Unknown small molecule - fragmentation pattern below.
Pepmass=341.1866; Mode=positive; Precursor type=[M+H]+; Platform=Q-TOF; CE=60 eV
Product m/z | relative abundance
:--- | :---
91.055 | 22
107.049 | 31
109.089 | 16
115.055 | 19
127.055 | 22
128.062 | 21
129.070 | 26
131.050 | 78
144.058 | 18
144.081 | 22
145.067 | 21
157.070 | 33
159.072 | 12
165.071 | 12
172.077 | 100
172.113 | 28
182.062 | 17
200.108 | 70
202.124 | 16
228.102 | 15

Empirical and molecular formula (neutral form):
C20H24N2O3
Top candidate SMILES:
O=C(NC1CC2CCC1O2)N1CCCC2(C=Cc3ccccc3O2)C1
Molecule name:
rac-N-[(1R,2S,4S)-7-oxabicyclo[2.2.1]heptan-2-yl]spiro[chromene-2,3'-piperidine]-1'-carboxamide
